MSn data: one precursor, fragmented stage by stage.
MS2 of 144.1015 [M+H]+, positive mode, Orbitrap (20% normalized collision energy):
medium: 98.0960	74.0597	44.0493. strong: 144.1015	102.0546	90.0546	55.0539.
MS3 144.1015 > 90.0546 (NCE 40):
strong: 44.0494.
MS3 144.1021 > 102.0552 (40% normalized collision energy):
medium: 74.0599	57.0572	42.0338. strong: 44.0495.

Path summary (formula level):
C7H14NO2+ -(C4H6)-> C3H8NO2+
C7H14NO2+ -(C3H6)-> C4H8NO2+
- What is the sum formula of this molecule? C7H13NO2
- Proposed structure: CN(CC(=O)O)C1CCC1
